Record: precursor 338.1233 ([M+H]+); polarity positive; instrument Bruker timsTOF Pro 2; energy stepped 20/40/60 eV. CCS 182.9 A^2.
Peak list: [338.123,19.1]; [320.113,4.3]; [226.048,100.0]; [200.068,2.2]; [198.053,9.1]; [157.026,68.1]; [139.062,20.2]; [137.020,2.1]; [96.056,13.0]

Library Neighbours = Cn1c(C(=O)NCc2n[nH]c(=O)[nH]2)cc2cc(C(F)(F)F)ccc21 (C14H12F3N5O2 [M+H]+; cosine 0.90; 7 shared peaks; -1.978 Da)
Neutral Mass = 337.1150
Candidate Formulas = C13H19F3N3O2P (-2.0 ppm), C9H22ClF2N5O2S (+2.8 ppm), C15H14F3N5O (+2.9 ppm), C9H16F5N5O3 (-3.9 ppm), C10H17F2N7O2S (+8.2 ppm); 58 CHNOPSFCl formulas within 10 ppm
Formula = C15H14F3N5O
Fragments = 320.113 C15H13F3N5+; 226.048 C11H7F3NO+; 198.053 C10H7F3N+; 139.062 C5H7N4O+; 96.056 C4H6N3+
Groups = amide; benzene ring; indole; trifluoromethyl
Smiles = Cn1c(C(=O)NCCc2nnc[nH]2)cc2cc(C(F)(F)F)ccc21
